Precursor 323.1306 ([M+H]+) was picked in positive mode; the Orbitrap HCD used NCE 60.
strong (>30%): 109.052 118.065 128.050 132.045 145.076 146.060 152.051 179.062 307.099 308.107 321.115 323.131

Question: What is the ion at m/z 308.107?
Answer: C17H13FN4O+
Question: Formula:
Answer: C18H15FN4O
Question: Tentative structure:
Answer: Oc1ccc(Nc2nc(N3CCc4ccccc43)ncc2F)cc1
